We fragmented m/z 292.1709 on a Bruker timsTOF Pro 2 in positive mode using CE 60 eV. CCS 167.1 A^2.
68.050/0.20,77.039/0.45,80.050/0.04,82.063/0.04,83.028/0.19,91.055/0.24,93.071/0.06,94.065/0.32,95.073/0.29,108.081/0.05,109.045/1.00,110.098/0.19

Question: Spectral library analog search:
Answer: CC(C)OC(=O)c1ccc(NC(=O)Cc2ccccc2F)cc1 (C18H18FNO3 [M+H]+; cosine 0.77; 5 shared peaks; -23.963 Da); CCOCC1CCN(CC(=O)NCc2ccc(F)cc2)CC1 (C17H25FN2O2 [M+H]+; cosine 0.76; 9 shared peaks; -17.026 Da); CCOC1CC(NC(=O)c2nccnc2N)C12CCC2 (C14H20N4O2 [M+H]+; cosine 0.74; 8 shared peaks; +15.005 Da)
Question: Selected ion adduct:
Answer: [M+H-H2O]+
Question: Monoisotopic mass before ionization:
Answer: 309.1740
Question: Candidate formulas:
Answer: C17H24FNO3 (+0.5 ppm), C12H25ClFN5O (+3.3 ppm), C10H21F2N7O2 (+5.5 ppm), C15H21F2N5 (-7.5 ppm), C13H20FN7O (+9.2 ppm); 19 CHNOPSFCl formulas within 10 ppm
Question: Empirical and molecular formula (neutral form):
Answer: C17H24FNO3
Question: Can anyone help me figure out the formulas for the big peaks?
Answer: 109.045 C7H6F+; 95.073 C6H9N+; 94.065 C6H8N+; 77.039 C6H5+; 68.050 C4H6N+
Question: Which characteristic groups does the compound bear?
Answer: amide, alcohol, benzene ring, aryl fluoride
Question: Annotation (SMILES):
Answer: CCOC1CC(O)(CNC(=O)Cc2cccc(F)c2)C1(C)C
Question: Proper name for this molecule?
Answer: N-[(3-ethoxy-1-hydroxy-2,2-dimethylcyclobutyl)methyl]-2-(3-fluorophenyl)acetamide
